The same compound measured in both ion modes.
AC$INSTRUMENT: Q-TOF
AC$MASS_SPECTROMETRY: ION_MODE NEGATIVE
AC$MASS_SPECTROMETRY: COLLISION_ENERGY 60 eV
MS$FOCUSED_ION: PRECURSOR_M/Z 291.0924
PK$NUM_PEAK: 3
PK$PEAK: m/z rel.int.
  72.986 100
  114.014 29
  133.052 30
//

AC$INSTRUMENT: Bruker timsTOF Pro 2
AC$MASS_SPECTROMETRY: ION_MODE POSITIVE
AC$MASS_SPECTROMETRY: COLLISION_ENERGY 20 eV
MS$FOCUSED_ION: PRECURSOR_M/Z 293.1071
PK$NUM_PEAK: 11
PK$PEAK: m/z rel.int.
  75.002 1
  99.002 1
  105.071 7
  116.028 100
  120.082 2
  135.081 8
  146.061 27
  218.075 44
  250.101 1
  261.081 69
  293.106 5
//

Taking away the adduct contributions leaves 292.0997 from 291.0924 as [M-H]-, 292.0998 from 293.1071 as [M+H]+.
formula: C13H16N4O2S
fragments: from the [M-H]- precursor, 114.014 C3H4N3S-
smiles: COCc1cccc(CNC(=O)Nc2nnc(C)s2)c1
